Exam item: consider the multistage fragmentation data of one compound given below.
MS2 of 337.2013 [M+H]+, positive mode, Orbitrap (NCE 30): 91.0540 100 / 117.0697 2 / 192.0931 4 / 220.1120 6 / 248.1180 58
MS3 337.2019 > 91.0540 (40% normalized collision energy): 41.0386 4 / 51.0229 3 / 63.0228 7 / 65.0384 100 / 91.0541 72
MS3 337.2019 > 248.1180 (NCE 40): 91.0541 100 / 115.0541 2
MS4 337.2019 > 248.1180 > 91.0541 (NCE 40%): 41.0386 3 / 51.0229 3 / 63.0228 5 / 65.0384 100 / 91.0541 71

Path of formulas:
C20H25N4O+ -(C13H18N4O)-> C7H7+
C20H25N4O+ -(C4H11NO)-> C16H14N3+ -(C9H7N3)-> C7H7+
{"formula": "C20H24N4O", "smiles": "CC(C)(CO)NCc1nn(Cc2ccccc2)nc1-c1ccccc1"}
